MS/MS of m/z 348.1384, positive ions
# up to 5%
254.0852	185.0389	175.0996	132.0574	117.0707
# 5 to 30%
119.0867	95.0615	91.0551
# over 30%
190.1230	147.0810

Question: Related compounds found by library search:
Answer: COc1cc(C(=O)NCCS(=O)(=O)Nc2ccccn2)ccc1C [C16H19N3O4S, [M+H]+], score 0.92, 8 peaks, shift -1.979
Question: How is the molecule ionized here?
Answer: [M+H]+
Question: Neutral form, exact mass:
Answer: 347.1304
Question: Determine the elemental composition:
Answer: C17H21N3O3S
Question: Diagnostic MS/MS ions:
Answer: 91.0551 = benzyl/tropylium
Question: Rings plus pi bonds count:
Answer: 9
Question: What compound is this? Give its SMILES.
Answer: c1ccnc(NS(=O)(=O)CCNC(=O)c2ccc(C(C)C)cc2)c1
Question: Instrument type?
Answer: Bruker timsTOF Pro 2
Question: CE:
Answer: 40 eV
Question: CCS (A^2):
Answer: 187.5
